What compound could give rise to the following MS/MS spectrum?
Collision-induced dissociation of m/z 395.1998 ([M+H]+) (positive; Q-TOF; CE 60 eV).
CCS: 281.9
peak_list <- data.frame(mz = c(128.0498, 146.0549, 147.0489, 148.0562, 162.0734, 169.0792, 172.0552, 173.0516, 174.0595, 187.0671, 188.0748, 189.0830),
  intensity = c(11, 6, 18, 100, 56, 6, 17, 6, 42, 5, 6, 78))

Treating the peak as [M+H]+ leaves a neutral of 395.1998 - 1.0073 = 394.1925 Da.
Neutral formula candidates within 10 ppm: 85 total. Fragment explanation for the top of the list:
C18H24F2N6O2 -0.9 ppm, 100%
C21H23FN6O +2.0 ppm, 100%
C19H28FN4O2P -2.2 ppm, 100%
C21H31FN2S2 +3.2 ppm, 100%
Coverage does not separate C21H23FN6O from C18H24F2N6O2; the formula is C21H23FN6O (+2.0 ppm, RDBE 13).
So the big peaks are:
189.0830 C11H10FN2+, loss of C10H14N4O
188.0748 C11H9FN2+, loss of C10H15N4O
187.0671 C11H8FN2+, loss of C10H16N4O
174.0595 C10H7FN2+, loss of C11H17N4O
173.0516 C10H6FN2+, loss of C11H18N4O
172.0552 C11H7FN+, loss of C10H17N5O
128.0498 C9H6N+, loss of C12H18FN5O
For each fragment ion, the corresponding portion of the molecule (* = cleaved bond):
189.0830 *C(c1ccc(F)cc1)c1ccn(C)n1
188.0748 *C(c1ccc(F)cc1)c1ccn(C)n1
187.0671 *C(c1ccc(F)cc1)c1ccn(C)n1
174.0595 *C(c1ccc(F)cc1)c1ccn(*)n1
What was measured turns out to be Cn1ccc(C(NC(=O)N2CCC(c3ccncn3)CC2)c2ccc(F)cc2)n1, i.e. C21H23FN6O.
